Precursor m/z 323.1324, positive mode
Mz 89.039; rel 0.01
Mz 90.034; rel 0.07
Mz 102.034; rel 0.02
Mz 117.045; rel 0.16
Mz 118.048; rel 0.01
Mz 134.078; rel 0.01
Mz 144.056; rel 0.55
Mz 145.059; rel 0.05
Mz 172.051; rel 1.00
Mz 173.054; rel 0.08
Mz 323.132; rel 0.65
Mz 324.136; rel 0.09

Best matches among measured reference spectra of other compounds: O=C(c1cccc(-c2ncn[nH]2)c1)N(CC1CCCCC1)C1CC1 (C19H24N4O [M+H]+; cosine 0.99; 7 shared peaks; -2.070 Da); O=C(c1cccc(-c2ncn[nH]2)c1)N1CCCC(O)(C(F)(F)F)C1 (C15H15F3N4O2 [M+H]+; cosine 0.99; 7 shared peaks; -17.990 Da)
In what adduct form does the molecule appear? [M+H]+
Which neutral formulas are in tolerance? C15H16F2N4O2 (+3.1 ppm), C12H22F4O3S (+7.9 ppm), C10H14F4N8 (-8.2 ppm); 49 CHNOPSFCl formulas within 10 ppm
Based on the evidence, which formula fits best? C15H16F2N4O2
Formula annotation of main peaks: 144.056 C8H6N3+, 90.034 C6H4N+
Functional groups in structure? amide, alcohol, benzene ring, piperidine
Q: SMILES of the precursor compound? O=C(c1cccc(-c2ncn[nH]2)c1)N1CCC(O)(C(F)F)CC1
MS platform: Bruker timsTOF Pro 2
Energy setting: stepped 20/40/60 eV
Collision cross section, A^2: 174.3
